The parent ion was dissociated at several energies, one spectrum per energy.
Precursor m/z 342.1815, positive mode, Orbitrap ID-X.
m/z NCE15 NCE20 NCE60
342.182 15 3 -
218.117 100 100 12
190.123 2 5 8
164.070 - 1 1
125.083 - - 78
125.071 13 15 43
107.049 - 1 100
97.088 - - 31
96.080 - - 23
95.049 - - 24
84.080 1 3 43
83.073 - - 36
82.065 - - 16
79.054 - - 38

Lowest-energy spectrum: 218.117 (C13H16NO2+) on top. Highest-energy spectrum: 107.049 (C7H7O+) on top.
Q: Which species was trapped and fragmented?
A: [M+H]+
Q: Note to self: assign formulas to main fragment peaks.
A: 218.117 C13H16NO2+; 125.083 C7H11NO+; 125.071 C6H9N2O+; 107.049 C7H7O+; 97.088 C6H11N+; 96.080 C6H10N+; 95.049 C6H7O+; 84.080 C5H10N+
Q: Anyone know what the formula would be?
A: C19H23N3O3
Q: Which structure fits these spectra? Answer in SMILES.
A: Cc1cc(OC2CCCN(C(=O)COc3ccccc3)C2)nc(C)n1
